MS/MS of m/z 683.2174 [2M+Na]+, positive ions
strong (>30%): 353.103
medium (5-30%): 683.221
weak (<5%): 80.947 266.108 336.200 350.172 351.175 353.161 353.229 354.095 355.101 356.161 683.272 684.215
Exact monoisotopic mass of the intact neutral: 330.1135
What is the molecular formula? C18H19ClN2O2
MS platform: Bruker timsTOF Pro 2
Collision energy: 20/40/60 eV combined
CCS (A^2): 254.0
